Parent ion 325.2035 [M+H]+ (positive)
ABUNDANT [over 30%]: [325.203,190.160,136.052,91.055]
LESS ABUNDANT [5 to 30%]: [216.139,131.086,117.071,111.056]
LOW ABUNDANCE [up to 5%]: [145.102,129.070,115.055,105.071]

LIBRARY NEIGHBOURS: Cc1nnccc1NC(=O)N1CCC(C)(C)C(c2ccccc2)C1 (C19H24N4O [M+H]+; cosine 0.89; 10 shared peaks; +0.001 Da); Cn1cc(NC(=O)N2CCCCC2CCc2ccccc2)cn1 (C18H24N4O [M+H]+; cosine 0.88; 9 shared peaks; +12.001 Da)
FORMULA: C19H24N4O
PRECURSOR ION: C19H25N4O+
FRAGMENTS: 190.160 C13H20N+, 136.052 C6H6N3O+, 131.086 C10H11+, 117.071 C9H9+, 91.055 C7H7+
RDBE: 10
GROUPS: urea, benzene ring, piperidine
SMILES: Cc1nnccc1NC(=O)N1CCC(CCc2ccccc2)CC1
NAME: N-(3-methylpyridazin-4-yl)-4-(2-phenylethyl)piperidine-1-carboxamide
INSTRUMENT: Bruker timsTOF Pro 2
COLLISION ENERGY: 20/40/60 eV combined
CCS: 190.2
